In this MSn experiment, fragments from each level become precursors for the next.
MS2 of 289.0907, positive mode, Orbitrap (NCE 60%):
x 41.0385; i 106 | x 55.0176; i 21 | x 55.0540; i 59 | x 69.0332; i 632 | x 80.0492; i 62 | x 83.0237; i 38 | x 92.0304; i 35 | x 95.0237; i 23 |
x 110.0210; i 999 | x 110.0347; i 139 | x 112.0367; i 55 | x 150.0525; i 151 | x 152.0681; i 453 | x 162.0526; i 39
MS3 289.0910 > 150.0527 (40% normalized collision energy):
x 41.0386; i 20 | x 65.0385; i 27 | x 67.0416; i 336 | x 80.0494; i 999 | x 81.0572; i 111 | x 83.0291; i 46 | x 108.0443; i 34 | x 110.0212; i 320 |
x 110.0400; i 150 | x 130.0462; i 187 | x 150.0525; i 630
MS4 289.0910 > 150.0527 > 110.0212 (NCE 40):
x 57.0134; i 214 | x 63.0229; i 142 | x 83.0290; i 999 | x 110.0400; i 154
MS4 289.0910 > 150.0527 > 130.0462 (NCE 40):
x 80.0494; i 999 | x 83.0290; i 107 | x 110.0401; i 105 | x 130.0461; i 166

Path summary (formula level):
C11H12F3N4O2+ -(C5H5N3O2)-> C6H7F3N+ -(C3H4)-> C3H3F3N+
C11H12F3N4O2+ -(C5H5N3O2)-> C6H7F3N+ -(FH)-> C6H6F2N+
Precursor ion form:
[M+H]+
Which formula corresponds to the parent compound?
C11H11F3N4O2
Suggested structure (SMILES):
c1(C2CCN(CC(F)(F)F)C2)nc(-c2cocn2)no1
